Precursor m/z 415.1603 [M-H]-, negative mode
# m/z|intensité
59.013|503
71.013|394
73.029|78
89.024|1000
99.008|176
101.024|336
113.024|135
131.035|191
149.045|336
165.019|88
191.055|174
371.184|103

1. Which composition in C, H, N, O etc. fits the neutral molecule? C19H28O10
2. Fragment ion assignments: 149.045 C5H9O5-, 101.024 C4H5O3-, 89.024 C3H5O3-, 71.013 C3H3O2-, 59.013 C2H3O2-
3. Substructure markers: 113.024 = hexuronic-acid or hexose ring fragment, 59.013 = acetate or sugar cross-ring ion
4. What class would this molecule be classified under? Organooxygen compounds / Carbohydrates and carbohydrate conjugates
5. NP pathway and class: Shikimates and Phenylpropanoids; Phenylethanoids (C6-C2); Phenylethanoids
6. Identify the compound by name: Icariside D1
7. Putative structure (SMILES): OCC1(O)COC(OCC2OC(OCCc3ccccc3)C(O)C(O)C2O)C1O
8. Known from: Atractylodes lancea, Atractylodes japonica, Helichrysum arenarium
9. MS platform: Orbitrap ID-X
10. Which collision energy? NCE 30%
